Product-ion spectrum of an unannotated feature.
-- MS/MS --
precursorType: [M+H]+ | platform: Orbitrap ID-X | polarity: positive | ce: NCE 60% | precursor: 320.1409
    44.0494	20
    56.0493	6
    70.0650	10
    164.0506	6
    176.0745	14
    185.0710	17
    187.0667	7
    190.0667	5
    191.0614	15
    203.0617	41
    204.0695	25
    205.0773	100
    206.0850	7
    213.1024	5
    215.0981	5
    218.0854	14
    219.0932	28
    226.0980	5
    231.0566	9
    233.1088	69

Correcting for [M+H]+, the parent compound comes out at 320.1409 - 1.0073 = 319.1336 Da.
Got 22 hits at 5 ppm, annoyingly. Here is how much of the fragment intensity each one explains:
C17H22NO3P -0.3 ppm, 82%
C8H20ClF2N7O2 +0.4 ppm, 81%
C16H18FN3O3 +1.3 ppm, 100%
C10H19FN7O2P +4.5 ppm, 96%
Formula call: C16H18FN3O3 | +1.3 ppm | RDBE 9
Main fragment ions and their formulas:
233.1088 C13H14FN2O+, loss of C3H5NO2
219.0932 C12H12FN2O+, loss of C4H7NO2
205.0773 C11H10FN2O+, loss of C5H9NO2
204.0695 C11H9FN2O+, loss of C5H10NO2
203.0617 C11H8FN2O+, loss of C5H11NO2
191.0614 C10H8FN2O+, loss of C6H11NO2
185.0710 C11H9N2O+, loss of C5H10FNO2
176.0745 C10H9FN2+, loss of C6H10NO3
44.0494 C2H6N+, loss of C14H13FN2O3
Here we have norfloxacin, C16H18FN3O3, whose SMILES is CCn1cc(C(=O)O)c(=O)c2cc(F)c(N3CCNCC3)cc21.
Can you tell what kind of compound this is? Quinolines and derivatives / Quinoline carboxylic acids
